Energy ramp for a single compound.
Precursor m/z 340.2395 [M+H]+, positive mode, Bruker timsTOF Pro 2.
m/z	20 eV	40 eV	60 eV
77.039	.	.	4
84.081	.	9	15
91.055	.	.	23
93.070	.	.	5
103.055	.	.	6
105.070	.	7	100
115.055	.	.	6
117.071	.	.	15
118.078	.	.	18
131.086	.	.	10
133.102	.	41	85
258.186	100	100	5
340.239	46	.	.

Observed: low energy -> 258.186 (C17H24NO+) base peak; high energy -> 105.070 (C8H9+) base peak.
Fragments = 258.186 C17H24NO+; 133.102 C10H13+; 131.086 C10H11+; 118.078 C9H10+; 117.071 C9H9+; 105.070 C8H9+; 91.055 C7H7+; 84.081 C5H10N+
Formula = C21H29N3O
Name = 1-{2-[(2-methyl-1H-imidazol-1-yl)methyl]pyrrolidin-1-yl}-3-[4-(propan-2-yl)phenyl]propan-1-one
Smiles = c1(CCC(=O)N2CCCC2Cn2ccnc2C)ccc(C(C)C)cc1
